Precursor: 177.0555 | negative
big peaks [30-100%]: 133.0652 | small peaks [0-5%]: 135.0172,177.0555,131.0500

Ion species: [M-H]-
Formula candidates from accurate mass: C8H12F2S (0.0 ppm), C10H10O3 (-1.2 ppm), C5H11ClN4O (+3.6 ppm)
Deduce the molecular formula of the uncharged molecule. C10H10O3
Present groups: carboxylic acid, benzene ring
Annotated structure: Cc1cccc2c1CC(C(=O)O)O2
MS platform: Orbitrap ID-X
Collision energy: NCE 30%
